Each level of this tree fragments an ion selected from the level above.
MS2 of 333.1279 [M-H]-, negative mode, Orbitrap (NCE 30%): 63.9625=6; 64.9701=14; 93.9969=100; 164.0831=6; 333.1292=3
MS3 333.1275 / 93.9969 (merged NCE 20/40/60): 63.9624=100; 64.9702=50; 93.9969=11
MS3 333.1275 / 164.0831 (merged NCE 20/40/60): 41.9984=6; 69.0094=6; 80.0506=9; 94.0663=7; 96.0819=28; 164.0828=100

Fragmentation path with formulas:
C17H21N2O3S-, minus C16H17NO gives CH4NO2S-
What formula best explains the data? C17H22N2O3S. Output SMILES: CNS(=O)(=O)C1CCN(C(=O)c2ccc3c(c2)CCC=C3)CC1.
